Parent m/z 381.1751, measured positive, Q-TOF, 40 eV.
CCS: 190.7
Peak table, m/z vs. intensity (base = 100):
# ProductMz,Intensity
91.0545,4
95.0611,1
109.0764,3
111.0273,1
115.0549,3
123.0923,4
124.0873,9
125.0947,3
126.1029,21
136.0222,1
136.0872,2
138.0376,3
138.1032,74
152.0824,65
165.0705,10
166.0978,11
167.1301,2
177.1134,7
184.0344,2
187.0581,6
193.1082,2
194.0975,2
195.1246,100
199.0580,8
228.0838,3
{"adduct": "[M+H]+", "formula": "C21H24N4OS", "diagnostic_ions": "91.0545 = benzyl/tropylium", "smiles": "Cc1nn(C)c(C)c1NC(=O)CN1CCc2sccc2C1c1ccccc1"}
